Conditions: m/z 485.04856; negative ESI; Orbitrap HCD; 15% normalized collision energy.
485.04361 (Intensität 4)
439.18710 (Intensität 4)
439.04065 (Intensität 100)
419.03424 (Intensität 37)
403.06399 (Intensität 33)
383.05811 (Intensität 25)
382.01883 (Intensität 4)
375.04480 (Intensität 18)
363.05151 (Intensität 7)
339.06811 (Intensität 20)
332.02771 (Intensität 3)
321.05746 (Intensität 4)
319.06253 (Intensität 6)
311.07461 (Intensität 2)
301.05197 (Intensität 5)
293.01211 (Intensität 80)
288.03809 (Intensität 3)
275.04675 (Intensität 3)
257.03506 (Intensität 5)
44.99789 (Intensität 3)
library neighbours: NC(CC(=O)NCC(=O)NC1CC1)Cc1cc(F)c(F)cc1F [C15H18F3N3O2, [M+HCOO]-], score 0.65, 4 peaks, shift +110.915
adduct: [M+HCOO]-
formula: C18H12ClF3N4O4
fragments: 439.04065 C18H11ClF3N4O4-; 403.06399 C18H10F3N4O4-; 383.05811 C18H9F2N4O4-
rdbe: 13
smiles: c1(F)cc(F)c(-n2cc(C(=O)O)c(=O)c3cc(F)c(N4CC(O)C4)c(Cl)c32)nc1N
name: Delafloxacin
